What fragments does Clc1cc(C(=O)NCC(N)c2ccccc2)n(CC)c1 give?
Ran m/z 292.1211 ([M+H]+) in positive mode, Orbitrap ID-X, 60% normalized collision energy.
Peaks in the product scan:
MZ = 65.038 82.028 90.010 92.049 93.057 101.015 110.060 127.990 128.026 130.005 138.010 156.021
norm. int. = 0.09 0.07 0.08 0.05 0.22 0.06 0.04 0.41 0.19 0.04 0.08 1.00
assignment = - - - [C6H6N+] [C6H7N+] - - [C5H3ClNO+] [C6H7ClN+] [C5H5ClNO+] [C7H5ClN+] [C7H7ClNO+]
